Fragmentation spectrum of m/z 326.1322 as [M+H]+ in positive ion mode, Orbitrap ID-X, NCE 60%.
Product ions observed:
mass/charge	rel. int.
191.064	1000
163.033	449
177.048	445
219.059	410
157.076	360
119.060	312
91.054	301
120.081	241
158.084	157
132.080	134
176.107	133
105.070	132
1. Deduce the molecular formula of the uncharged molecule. C18H19N3OS
2. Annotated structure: CCn1c(SCC(=O)Nc2ccc(C)cc2)nc2ccccc21
